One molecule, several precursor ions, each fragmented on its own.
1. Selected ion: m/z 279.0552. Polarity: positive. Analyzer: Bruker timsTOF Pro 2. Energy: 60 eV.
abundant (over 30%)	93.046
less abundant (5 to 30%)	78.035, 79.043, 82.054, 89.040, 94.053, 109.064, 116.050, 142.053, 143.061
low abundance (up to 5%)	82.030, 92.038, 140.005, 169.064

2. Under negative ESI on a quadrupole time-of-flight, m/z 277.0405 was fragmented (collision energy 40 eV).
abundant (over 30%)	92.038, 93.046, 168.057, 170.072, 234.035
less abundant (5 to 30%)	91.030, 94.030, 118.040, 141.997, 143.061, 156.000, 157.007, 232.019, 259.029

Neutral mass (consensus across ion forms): 278.0479 from 279.0552 as [M+H]+, 278.0478 from 277.0405 as [M-H]-
Q: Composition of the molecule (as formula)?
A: C11H10N4O3S
Q: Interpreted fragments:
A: from the [M-H]- precursor, 259.029 C11H7N4O2S-; 234.035 C10H8N3O2S-; 232.019 C10H6N3O2S-; 93.046 C5H5N2-; 92.038 C5H4N2-
Q: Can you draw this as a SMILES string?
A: NC(=O)c1ccncc1NS(=O)(=O)c1cccnc1
